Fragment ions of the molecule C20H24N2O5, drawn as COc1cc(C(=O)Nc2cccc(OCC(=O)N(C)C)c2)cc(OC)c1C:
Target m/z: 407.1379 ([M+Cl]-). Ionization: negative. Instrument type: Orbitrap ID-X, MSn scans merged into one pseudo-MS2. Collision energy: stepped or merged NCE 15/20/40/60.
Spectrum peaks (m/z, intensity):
mz;I(rel)
134.0244;595
284.0927;141
371.1602;999
407.1380;239
